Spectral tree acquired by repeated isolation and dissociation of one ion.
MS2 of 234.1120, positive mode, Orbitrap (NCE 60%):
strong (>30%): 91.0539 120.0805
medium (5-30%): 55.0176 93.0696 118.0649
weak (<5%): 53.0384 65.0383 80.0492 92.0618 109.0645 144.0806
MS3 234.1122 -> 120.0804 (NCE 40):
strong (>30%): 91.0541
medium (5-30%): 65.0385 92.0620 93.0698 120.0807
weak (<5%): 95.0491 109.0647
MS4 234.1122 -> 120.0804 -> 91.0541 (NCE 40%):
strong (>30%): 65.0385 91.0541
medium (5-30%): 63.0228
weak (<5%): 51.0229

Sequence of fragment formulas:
C13H16NO3+ -(C5H6O3)-> C8H10N+ -(CH3N)-> C7H7+
adduct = [M+H]+
formula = C13H15NO3
smiles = OC(=O)C1CCC(=O)N(c2ccccc2C)C1
